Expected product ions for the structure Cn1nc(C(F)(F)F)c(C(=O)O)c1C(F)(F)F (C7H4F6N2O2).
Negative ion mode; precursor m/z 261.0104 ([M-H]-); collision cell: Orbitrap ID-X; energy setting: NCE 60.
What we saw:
(217.0197,6) C6H3F6N2-
(201.9963,4) C5F6N2-
(197.0135,11) C6H2F5N2-
(177.0074,31) C6HF4N2-
(173.9902,100)
(154.9918,7)
(149.9966,8)
(122.0218,2)
(108.9902,4)
(107.0047,4)
(102.0155,5)
(92.9952,8)
(68.9953,3) CF3-
